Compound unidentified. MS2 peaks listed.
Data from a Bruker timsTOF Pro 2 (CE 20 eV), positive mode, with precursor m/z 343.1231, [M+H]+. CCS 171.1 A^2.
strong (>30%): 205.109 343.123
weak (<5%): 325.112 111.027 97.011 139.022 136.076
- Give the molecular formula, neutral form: C17H18N4O2S
- Best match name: 3-(thiophen-3-yl)-N-{3-[2-(1H-1,2,4-triazol-1-yl)ethoxy]phenyl}propanamide
- 2D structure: O=C(CCc1ccsc1)Nc1cccc(OCCn2cncn2)c1
